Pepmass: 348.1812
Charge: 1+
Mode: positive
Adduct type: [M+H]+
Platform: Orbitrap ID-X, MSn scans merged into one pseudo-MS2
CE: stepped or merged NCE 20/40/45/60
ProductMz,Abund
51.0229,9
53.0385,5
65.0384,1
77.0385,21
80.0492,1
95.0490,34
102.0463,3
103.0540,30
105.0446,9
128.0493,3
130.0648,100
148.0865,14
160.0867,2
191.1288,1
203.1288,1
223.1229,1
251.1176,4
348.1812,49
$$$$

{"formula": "C20H21N5O", "fragments": "148.0865 C8H10N3+, 130.0648 C9H8N+, 77.0385 C6H5+", "diagnostic_ions": "77.0385 = phenyl", "groups": "amide, benzene ring, indole, pyrazole, pyrimidine", "smiles": "Cc1cc2ncc(CCCNC(=O)Cn3ccc4ccccc43)cn2n1"}
